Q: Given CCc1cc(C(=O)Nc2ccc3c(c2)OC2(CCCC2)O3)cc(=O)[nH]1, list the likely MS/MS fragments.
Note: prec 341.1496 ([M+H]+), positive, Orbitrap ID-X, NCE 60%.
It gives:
53.0384[9.2][C4H5+] 56.0493[10.9] 67.0540[45.5][C5H7+] 79.0540[100.0] 94.0649[44.6][C6H8N+] 95.0488[18.3] 104.0490[8.4][C7H6N+] 110.0472[10.6][C5H6N2O+] 122.0599[79.7][C7H8NO+] 123.0677[35.5][C7H9NO+] 150.0549[72.5][C8H8NO2+] 155.0574[15.3] 162.0547[11.8][C9H8NO2+] 211.0868[11.1][C13H11N2O+] 229.0971[14.5][C13H13N2O2+] 257.0918[9.9][C14H13N2O3+].
